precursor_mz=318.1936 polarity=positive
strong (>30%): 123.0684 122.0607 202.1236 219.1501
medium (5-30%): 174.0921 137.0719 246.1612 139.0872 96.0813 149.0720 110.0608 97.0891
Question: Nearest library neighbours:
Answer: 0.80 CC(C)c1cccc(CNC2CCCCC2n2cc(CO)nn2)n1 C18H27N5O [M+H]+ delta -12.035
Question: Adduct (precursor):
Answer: [M+H]+
Question: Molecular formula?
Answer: C16H23N5O2
Question: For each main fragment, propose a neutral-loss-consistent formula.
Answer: 219.1501 C13H19N2O+, 202.1236 C13H16NO+, 174.0921 C11H12NO+, 123.0684 C5H7N4+, 122.0607 C7H8NO+
Question: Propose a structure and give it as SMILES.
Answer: COc1ccnc(CNC2CCCCC2n2cc(CO)nn2)c1
Question: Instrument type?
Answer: Bruker timsTOF Pro 2
Question: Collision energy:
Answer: 40 eV
Question: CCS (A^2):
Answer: 175.5
